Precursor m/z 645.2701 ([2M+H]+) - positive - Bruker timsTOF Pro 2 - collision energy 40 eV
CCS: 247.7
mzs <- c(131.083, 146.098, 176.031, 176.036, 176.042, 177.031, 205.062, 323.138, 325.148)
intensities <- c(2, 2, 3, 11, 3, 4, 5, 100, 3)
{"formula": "C19H18N2O3", "smiles": "c12ccccc1CN(C(=O)c1cccc3c1oc(=O)n3C)C(C)C2", "name": "3-methyl-7-(3-methyl-1,2,3,4-tetrahydroisoquinoline-2-carbonyl)-2,3-dihydro-1,3-benzoxazol-2-one"}
